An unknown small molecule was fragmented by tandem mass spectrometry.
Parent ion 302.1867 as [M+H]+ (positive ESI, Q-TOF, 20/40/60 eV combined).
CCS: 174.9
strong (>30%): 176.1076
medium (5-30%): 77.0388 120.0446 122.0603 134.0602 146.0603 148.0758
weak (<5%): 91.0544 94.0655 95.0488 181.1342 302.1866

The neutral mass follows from [M+H]+ as 302.1867 - 1.0073 = 301.1794 Da.
Mass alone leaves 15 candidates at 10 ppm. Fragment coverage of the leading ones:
C8H25FN7O2P +0.9 ppm, 63%
C17H23N3O2 +1.3 ppm, 100%
C12H24ClN7 +4.2 ppm, 96%
C10H20FN9O +6.4 ppm, 95%
Formula C17H23N3O2 matches the most product ion signal (+1.3 ppm, 8 rings plus double bonds).
Breaking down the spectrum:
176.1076 C11H14NO+, loss of C6H10N2O
148.0758 C9H10NO+, loss of C8H14N2O
146.0603 C9H8NO+, loss of C8H16N2O
134.0602 C8H8NO+, loss of C9H16N2O
122.0603 C7H8NO+, loss of C10H16N2O
120.0446 C7H6NO+, loss of C10H18N2O
77.0388 C6H5+, loss of C11H19N3O2; phenyl
These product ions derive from CC(C)Cc1noc(CNc2ccccc2OCC2CC2)n1, molecular formula C17H23N3O2.
